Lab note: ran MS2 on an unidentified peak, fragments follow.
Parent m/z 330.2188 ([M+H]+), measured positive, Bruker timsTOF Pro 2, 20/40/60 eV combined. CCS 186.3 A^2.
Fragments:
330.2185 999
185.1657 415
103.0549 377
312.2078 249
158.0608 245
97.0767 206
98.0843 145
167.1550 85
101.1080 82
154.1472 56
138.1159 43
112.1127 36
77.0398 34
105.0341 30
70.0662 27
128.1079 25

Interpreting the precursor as [M+H]+ gives M = 330.2188 - 1.0073, i.e. 329.2115 Da.
Exam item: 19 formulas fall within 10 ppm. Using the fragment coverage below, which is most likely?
C16H28FN3O3 +0.2 ppm, 68%
C19H27N3O2 +3.6 ppm, 98%
C12H24FN9O +8.3 ppm, 88%
Consensus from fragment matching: C19H27N3O2 (+3.6 ppm error, RDBE 8).
Main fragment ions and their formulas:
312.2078 C19H26N3O+, loss of water (H2O)
185.1657 C10H21N2O+, loss of C9H7NO
167.1550 C10H19N2+, loss of C9H9NO2
158.0608 C10H8NO+, loss of C9H20N2O
101.1080 C5H13N2+, loss of C14H15NO2
98.0843 C5H10N2+, loss of C14H18NO2
97.0767 C5H9N2+, loss of C14H19NO2
Substructures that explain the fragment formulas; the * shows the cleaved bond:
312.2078 *C(C)(CC)CN1CCN(Cc2nc(-c3ccccc3)co2)CC1
185.1657 *CN1CCN(CC(C)(O)CC)CC1
167.1550 *CN1CCN(CC(*)(C)CC)CC1
158.0608 *Cc1nc(-c2ccccc2)co1
Solution: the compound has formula C19H27N3O2 and SMILES CCC(C)(O)CN1CCN(Cc2nc(-c3ccccc3)co2)CC1.
